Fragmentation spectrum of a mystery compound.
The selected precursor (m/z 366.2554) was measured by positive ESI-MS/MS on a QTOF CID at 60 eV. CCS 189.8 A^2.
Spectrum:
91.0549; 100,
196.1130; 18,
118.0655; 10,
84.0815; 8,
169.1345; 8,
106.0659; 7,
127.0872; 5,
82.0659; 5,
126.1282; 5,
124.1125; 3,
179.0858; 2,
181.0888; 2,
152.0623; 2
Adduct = [M+H]+
Precursor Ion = C23H32N3O+
Formula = C23H31N3O
Groups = amide, tertiary amine, aniline nitrogen, benzene ring, piperidine
Smiles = CC(C)N1CCC(NC(=O)CN(Cc2ccccc2)c2ccccc2)CC1
